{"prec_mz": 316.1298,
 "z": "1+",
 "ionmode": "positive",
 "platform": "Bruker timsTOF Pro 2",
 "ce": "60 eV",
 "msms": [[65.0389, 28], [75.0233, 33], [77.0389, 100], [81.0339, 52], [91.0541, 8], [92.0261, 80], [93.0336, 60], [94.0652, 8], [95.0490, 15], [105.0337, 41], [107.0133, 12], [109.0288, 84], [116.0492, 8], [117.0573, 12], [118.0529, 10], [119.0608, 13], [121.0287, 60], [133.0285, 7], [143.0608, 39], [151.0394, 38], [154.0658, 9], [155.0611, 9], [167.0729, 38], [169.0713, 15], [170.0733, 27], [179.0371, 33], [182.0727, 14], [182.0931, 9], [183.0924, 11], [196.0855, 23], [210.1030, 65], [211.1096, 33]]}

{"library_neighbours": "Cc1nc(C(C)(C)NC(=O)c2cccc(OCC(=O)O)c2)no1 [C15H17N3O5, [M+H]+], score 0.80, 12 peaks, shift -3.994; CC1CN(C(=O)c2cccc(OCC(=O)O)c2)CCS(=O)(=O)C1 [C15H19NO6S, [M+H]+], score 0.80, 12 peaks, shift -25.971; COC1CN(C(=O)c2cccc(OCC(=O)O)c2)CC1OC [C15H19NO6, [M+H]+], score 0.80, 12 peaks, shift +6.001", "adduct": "[M+H]+", "formula": "C16H17N3O4", "name": "2-{3-[(3-cyclopropyl-4-methyl-1H-pyrazol-5-yl)carbamoyl]phenoxy}acetic acid", "smiles": "Cc1c(C2CC2)n[nH]c1NC(=O)c1cccc(OCC(=O)O)c1"}
